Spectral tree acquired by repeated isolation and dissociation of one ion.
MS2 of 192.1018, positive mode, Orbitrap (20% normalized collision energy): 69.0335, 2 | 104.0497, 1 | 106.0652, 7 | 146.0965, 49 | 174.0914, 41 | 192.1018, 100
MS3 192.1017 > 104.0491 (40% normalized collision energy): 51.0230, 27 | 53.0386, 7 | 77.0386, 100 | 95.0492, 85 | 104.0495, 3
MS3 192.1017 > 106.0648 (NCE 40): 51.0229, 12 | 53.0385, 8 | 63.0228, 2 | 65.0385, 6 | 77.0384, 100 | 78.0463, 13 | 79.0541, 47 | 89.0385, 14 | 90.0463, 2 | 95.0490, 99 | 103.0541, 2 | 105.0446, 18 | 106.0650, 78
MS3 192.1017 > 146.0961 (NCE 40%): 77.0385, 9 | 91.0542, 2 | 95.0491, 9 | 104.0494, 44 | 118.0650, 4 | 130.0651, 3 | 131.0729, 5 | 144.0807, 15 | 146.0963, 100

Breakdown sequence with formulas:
C11H14NO2+ -(C4H8O2)-> C7H6N+
C11H14NO2+ -(C4H6O2)-> C7H8N+
C11H14NO2+ -(CH2O2)-> C10H12N+
Fragmented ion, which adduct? [M+H]+
What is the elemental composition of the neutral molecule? C11H13NO2
Proposed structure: O=C(O)C1CCN(c2ccccc2)C1
